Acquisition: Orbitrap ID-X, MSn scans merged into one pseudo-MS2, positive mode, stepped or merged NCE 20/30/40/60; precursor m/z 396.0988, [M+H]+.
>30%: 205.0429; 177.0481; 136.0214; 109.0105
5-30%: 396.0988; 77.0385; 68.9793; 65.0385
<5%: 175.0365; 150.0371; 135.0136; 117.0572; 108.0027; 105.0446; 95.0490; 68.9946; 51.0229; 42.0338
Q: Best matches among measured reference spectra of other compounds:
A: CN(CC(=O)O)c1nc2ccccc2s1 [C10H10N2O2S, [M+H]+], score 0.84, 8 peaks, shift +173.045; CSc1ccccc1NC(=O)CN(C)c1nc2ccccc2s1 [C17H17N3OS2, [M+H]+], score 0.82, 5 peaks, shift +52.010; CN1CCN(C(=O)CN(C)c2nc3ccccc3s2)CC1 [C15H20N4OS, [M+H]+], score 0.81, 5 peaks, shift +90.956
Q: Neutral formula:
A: C18H16F3N3O2S
Q: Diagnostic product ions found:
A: 77.0385 = phenyl
Q: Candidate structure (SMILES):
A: s1c(N(C)CC(=O)NCc2ccc(OC(F)(F)F)cc2)nc2ccccc12
